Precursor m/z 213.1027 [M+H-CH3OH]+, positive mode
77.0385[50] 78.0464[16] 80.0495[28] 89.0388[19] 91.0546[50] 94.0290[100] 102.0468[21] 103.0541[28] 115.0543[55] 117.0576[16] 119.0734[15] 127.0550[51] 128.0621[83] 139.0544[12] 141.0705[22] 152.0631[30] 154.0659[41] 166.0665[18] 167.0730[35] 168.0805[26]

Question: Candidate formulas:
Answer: C6H18ClFN6O (+0.7 ppm), C14H16N2O2 (+1.9 ppm), C11H17FN2O3 (-2.8 ppm), C12H21O3P (-4.9 ppm), C9H17ClN6 (+5.4 ppm); 12 CHNOPSFCl formulas within 10 ppm
Question: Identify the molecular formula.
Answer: C14H16N2O2
Question: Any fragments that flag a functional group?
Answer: 91.0546 = benzyl/tropylium; 77.0385 = phenyl
Question: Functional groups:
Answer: amide; methoxy; benzene ring
Question: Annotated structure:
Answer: COCc1cccc(CNC(=O)c2ccc[nH]2)c1
Question: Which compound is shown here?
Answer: N-{[3-(methoxymethyl)phenyl]methyl}-1H-pyrrole-2-carboxamide
Question: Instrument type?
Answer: Bruker timsTOF Pro 2
Question: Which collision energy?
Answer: 60 eV
Question: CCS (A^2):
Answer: 143.9
